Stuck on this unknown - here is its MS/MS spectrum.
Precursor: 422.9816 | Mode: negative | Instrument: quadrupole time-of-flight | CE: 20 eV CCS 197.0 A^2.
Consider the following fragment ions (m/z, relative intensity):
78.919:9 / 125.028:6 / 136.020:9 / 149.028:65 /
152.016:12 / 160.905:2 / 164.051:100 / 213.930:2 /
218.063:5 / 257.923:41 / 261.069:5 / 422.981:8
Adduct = [M-H]-
Formula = C17H14BrFN2O3S
Smiles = C#CCOc1cc(F)ccc1NC(=O)C(C)NC(=O)c1ccc(Br)s1
